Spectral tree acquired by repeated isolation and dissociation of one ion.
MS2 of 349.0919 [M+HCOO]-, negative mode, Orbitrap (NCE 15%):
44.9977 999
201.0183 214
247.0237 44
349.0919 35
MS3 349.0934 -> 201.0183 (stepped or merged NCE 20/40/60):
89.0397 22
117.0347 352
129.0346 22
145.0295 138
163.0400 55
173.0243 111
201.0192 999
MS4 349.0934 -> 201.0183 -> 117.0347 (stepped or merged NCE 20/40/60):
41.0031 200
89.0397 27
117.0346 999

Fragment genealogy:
C17H17O8- -(C6H12O4)-> C11H5O4-
{"formula": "C16H16O6", "class": "Phenylpropanoids and polyketides > Coumarins and derivatives", "smiles": "CC(C)(O)C(O)COc1c2ccoc2cc2oc(=O)ccc12", "name": "Oxypeucedanin"}
